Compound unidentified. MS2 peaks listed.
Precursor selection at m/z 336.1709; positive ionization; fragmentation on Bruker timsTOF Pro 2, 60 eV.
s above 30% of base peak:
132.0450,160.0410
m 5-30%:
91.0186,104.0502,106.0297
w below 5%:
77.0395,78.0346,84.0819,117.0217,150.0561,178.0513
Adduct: [M+H]+
Neutral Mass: 335.1634
Precursor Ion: C20H22N3O2+
Fragments: 160.0410 C9H6NO2+; 132.0450 C8H6NO+; 106.0297 C6H4NO+; 104.0502 C7H6N+; 91.0186 C6H3O+; 77.0395 C6H5+
Diagnostic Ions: 84.0819 = tetrahydropyridinium (piperidine type); 77.0395 = phenyl
Formula: C20H21N3O2
Rdbe: 12
Groups: amide; aniline nitrogen; benzene ring; piperidine
Smiles: Cc1nc2c(C(=O)N3CCCC(Nc4ccccc4)C3)cccc2o1
